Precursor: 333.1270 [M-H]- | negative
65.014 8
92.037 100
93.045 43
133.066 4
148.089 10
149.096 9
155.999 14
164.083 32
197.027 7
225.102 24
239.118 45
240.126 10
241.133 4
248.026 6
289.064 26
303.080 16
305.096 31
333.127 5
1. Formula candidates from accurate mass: C15H24FO5P (-0.8 ppm), C12H22F4N2O2S (+1.4 ppm), C17H22N2O3S (-2.5 ppm), C17H19FN2O4 (+4.2 ppm), C15H21F3N2OS (+4.8 ppm); 34 CHNOPSFCl formulas within 5 ppm
2. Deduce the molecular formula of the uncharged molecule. C17H22N2O3S
3. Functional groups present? sulfonamide; benzene ring; pyridine
4. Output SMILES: CCOc1ccc(C(C)(C)C)cc1S(=O)(=O)Nc1ccncc1
5. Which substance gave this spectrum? 5-tert-Butyl-2-ethoxy-N-pyridin-4-yl-benzenesulfonamide
6. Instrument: Orbitrap ID-X
7. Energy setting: NCE 60%
